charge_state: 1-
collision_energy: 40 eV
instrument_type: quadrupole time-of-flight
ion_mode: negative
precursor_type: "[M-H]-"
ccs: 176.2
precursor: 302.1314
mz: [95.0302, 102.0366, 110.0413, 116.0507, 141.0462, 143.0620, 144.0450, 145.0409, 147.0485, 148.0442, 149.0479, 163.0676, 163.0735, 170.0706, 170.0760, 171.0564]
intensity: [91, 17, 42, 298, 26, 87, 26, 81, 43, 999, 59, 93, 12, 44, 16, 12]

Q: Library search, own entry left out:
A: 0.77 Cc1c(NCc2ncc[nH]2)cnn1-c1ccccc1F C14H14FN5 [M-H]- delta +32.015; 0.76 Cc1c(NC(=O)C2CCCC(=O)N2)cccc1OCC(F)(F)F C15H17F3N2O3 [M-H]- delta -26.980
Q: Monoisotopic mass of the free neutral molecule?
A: 303.1383
Q: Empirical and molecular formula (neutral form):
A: C16H18FN3O2
Q: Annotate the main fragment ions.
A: 170.0706 C10H8N3-; 163.0676 C9H8FN2-; 143.0620 C9H7N2-; 95.0302 C6H4F-
Q: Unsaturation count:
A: 9
Q: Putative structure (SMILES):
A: Cc1c(NC(=O)C(O)C2CCC2)cnn1-c1ccccc1F
